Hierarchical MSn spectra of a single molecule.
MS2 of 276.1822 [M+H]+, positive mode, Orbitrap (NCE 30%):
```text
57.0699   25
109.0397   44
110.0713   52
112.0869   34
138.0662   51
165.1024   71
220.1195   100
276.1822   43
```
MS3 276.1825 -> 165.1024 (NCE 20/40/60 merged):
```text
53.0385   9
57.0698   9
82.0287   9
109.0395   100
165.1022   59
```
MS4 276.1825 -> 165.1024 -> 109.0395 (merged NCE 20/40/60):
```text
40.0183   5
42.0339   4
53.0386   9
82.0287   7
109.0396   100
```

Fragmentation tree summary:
C14H22N5O+ -(C5H9N3)-> C9H13N2O+ -(C4H8)-> C5H5N2O+
Formula: C14H21N5O
Smiles: Cc1c(C(=O)N(C)c2cnn(C)c2)cnn1CC(C)C
